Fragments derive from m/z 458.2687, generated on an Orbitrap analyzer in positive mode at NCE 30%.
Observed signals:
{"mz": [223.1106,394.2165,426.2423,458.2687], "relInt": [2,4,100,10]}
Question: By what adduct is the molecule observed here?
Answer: [M+H]+
Question: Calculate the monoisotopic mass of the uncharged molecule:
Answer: 457.2617
Question: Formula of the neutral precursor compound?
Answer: C30H35NO3
Question: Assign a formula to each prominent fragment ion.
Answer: 426.2423 C29H32NO2+, 394.2165 C28H28NO+
Question: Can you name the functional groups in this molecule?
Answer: phenol; methoxy; aniline nitrogen; benzene ring; piperidine
Question: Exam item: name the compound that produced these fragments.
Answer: (5R,6S)-5-(4-(4-(Dimethoxymethyl)piperidin-1-yl)phenyl)-6-phenyl-5,6,7,8-tetrahydronaphthalen-2-ol
Question: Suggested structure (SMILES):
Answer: COC(OC)C1CCN(c2ccc(C3c4ccc(O)cc4CCC3c3ccccc3)cc2)CC1
